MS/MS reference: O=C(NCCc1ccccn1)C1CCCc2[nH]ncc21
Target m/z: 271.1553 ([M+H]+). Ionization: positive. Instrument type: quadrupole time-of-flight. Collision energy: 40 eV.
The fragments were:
mz,intensity,formula
77.039,2,C6H5+
78.035,4,C5H4N+
94.066,12,C6H8N+
106.066,61,C7H8N+
121.077,100,C7H9N2+
123.092,5,C7H11N2+
